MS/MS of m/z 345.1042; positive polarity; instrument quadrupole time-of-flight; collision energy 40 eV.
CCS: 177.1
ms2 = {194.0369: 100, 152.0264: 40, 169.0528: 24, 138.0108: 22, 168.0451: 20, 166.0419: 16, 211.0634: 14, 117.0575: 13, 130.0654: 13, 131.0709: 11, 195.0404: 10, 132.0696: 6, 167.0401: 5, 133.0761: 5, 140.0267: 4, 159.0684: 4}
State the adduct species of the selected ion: [M+H]+. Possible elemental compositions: C15H21ClN2O3S (+2.3 ppm), C11H11F3N8O2 (+3.5 ppm), C11H19F3N4OS2 (+4.9 ppm), C8H18ClFN8O2S (+6.8 ppm); 95 CHNOPSFCl formulas within 10 ppm. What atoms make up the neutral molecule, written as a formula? C15H21ClN2O3S. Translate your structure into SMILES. c1ccc(N2CC(NS(=O)(=O)CC(C)(C)C)CC2=O)c(Cl)c1.
